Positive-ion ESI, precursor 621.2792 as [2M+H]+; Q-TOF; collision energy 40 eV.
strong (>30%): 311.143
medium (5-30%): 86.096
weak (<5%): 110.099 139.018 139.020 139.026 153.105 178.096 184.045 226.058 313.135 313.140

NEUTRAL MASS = 310.1351
FORMULA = C15H22N2O3S
FRAGMENTS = 86.096 C5H12N+
SMILES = Cc1ccc(S(=O)(=O)NCCC(=O)N2CCCCC2)cc1
